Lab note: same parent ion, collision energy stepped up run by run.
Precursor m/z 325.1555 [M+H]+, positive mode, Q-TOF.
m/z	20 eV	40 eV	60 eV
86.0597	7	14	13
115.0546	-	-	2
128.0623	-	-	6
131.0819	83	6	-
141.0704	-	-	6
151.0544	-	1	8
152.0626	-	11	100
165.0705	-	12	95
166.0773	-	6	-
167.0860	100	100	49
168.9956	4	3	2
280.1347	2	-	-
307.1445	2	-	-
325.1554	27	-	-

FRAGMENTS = 167.0860 C13H11+, 165.0705 C13H9+, 131.0819 C5H11N2O2+, 86.0597 C4H8NO+
FORMULA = C19H20N2O3
SMILES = NC(=O)C1CN(C(=O)C(c2ccccc2)c2ccccc2)CCO1
